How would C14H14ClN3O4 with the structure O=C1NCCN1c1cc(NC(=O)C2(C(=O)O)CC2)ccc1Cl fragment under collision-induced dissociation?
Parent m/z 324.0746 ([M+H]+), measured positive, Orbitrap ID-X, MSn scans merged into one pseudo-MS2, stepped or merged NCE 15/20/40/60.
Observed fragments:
121.0760 [42]
133.0760 [14] "C8H9N2+"
134.0839 [16] "C8H10N2+"
142.0293 [10] "C9H4NO+"
177.0898 [25] "C9H11N3O+"
212.0587 [100] "C9H11ClN3O+"
306.0644 [15] "C14H13ClN3O3+"
324.0748 [12] "C14H15ClN3O4+"
